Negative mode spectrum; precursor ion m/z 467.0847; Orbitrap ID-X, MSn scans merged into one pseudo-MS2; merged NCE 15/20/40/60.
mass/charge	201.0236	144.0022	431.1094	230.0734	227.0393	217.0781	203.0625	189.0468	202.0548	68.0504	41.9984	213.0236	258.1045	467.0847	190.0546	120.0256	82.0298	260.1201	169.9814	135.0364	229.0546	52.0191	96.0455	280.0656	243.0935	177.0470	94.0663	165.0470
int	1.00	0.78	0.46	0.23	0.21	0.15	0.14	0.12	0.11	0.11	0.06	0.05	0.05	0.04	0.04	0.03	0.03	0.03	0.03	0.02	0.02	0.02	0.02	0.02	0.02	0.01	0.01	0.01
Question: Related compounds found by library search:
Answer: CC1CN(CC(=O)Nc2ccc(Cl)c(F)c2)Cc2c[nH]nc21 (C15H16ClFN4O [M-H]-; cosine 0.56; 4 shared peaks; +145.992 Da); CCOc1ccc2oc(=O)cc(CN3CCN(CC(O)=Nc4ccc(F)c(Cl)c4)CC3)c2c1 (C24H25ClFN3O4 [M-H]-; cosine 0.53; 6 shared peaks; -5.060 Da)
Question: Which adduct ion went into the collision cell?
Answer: [M+Cl]-
Question: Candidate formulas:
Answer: C24H20N2O4S (+2.1 ppm), C21H19ClF2N4O2 (-2.7 ppm), C12H22ClFN6O8 (-4.3 ppm), C17H20F3N4O4P (-4.9 ppm); 142 CHNOPSFCl formulas within 5 ppm
Question: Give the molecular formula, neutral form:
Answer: C21H19ClF2N4O2
Question: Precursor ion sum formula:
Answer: C21H19Cl2F2N4O2-
Question: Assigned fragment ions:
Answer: 431.1094 C21H18ClF2N4O2-, 230.0734 C12H9FN3O-, 227.0393 C10H9ClFN2O-, 201.0236 C8H7ClFN2O-, 144.0022 C6H4ClFN-
Question: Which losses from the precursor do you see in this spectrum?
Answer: ClH (hydrogen chloride) to 431.1094
Question: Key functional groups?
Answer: amide; lactam; tertiary amine; benzene ring; piperidine; aryl fluoride; aryl chloride
Question: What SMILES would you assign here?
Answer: N1(CC(=O)Nc2ccc(F)c(Cl)c2)CCC2(CC1)N=C(c1cccc(F)c1)C(=O)N2
